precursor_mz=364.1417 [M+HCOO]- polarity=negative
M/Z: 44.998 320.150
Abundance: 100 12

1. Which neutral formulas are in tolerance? C18H17N5O (+0.6 ppm), C10H18F5N5O (+1.1 ppm), C15H26FNOS2 (-1.5 ppm), C13H17F4N5 (+4.7 ppm); 18 CHNOPSFCl formulas within 5 ppm
2. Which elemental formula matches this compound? C18H17N5O
3. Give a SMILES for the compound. Cc1cc(N=CN2CCOCC2)n2c(nc3ccccc32)c1C#N
4. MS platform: Orbitrap ID-X
5. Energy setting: 15% (normalized)
